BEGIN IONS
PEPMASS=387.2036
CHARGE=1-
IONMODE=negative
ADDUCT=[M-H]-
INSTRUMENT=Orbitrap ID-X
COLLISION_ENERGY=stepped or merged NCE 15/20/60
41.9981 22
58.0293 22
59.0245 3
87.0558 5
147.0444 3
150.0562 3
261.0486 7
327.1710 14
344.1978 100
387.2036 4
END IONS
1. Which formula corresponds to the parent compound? C20H28N4O4
2. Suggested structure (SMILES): COc1cc(C)ccc1C(=O)N1CCC2(NC(=O)CCNC(N)=O)CCCC12
